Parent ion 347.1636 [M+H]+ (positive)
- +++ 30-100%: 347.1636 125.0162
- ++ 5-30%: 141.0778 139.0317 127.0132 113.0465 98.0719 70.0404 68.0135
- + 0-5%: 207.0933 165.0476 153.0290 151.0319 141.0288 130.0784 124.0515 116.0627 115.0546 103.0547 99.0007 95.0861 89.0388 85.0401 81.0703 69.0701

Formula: C18H23ClN4O
Smiles: CCn1nncc1C(=O)NC(c1cccc(Cl)c1)C1CCCCC1
Instrument: Bruker timsTOF Pro 2
Collision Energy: 20/40/60 eV combined
Ccs: 191.6
